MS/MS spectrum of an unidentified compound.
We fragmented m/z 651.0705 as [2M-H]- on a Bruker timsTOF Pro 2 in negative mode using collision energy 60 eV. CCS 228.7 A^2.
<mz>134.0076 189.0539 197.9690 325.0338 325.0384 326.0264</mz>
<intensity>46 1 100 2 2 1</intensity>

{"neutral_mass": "326.0395", "precursor_ion": "C26H27N4O8S4-", "formula": "C13H14N2O4S2", "smiles": "c1nc2ccsc2cc1S(=O)(=O)N1C(C)CCC1C(=O)O"}
